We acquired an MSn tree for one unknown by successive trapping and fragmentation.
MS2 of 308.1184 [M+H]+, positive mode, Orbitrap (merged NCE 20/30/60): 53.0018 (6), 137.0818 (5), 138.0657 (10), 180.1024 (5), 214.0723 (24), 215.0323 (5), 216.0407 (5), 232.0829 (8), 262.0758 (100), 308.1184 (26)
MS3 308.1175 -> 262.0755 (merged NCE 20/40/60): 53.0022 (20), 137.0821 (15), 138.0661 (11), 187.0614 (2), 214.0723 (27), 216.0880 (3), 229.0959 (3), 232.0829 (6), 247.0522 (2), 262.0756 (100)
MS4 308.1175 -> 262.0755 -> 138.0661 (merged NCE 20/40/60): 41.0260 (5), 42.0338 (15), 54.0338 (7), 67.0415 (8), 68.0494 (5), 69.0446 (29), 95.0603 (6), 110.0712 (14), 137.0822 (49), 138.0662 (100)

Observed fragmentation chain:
C13H18N5O2S+ -(C2H6O)-> C11H12N5OS+ -(C5H4N2S)-> C6H8N3O+
- Top-ranked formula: C13H17N5O2S
- Library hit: ethyl 4-[(1,3-dimethyl-1H-pyrazol-5-yl)amino]-2-(methylsulfanyl)-5-pyrimidinecarboxylate
- Translate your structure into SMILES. CCOC(=O)c1cnc(SC)nc1Nc1cc(C)nn1C
